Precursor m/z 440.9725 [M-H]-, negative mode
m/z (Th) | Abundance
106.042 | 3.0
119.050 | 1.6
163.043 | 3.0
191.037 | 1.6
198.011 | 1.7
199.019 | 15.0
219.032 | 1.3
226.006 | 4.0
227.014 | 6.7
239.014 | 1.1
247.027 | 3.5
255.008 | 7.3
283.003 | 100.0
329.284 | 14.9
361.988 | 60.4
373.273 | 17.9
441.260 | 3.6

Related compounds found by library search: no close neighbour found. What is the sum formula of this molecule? C17H12Cl2N2O6S. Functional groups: ketone, urea, benzene ring, furan, aryl chloride. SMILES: CS(=O)(=O)Oc1ccc2c(NC(N)=O)c(C(=O)c3ccc(Cl)cc3Cl)oc2c1. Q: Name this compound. Lirimilast. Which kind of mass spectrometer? Orbitrap ID-X, MSn scans merged into one pseudo-MS2. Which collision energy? merged NCE 15/20/40/60.
